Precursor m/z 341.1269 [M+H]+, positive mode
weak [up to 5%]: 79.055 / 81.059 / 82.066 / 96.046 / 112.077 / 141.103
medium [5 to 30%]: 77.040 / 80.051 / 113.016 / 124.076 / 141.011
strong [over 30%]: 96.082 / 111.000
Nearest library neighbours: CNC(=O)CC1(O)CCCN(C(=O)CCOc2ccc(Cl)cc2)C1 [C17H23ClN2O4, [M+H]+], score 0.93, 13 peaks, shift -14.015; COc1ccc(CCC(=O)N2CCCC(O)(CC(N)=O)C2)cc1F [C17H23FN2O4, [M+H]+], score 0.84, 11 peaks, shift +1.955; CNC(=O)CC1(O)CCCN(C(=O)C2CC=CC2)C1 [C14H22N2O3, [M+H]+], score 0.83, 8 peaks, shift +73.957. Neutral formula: C16H21ClN2O4. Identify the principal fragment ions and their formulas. 124.076 C7H10NO+, 111.000 C6H4Cl+, 96.082 C6H10N+. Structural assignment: NC(=O)CC1(O)CCCN(C(=O)CCOc2ccc(Cl)cc2)C1. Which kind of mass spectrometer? Bruker timsTOF Pro 2. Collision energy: 60 eV. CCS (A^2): 175.2.
